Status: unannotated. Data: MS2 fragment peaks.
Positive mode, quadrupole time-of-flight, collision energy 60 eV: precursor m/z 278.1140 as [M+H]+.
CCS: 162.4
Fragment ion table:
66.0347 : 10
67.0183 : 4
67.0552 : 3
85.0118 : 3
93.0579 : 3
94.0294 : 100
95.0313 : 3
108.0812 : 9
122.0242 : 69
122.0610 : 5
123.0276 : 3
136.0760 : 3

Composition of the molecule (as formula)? C13H15N3O4
Resolved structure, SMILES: CC(C)N1C(=O)CC(NC(=O)c2cccnc2O)C1=O
Structure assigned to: N-[2,5-dioxo-1-(propan-2-yl)pyrrolidin-3-yl]-2-hydroxypyridine-3-carboxamide
